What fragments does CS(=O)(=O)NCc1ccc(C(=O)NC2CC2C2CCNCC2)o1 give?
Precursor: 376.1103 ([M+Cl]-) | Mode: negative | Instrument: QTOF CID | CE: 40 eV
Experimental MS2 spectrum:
+++ (over 30%): 233.1286 [C13H17N2O2-]; 78.9848 [CH3O2S-]; 340.1319 [C15H22N3O4S-]; 93.9965 [CH4NO2S-]
++ (5 to 30%): 78.9910; 150.0521; 341.1433 [C15H23N3O4S-]; 107.0364
+ (up to 5%): 94.0416
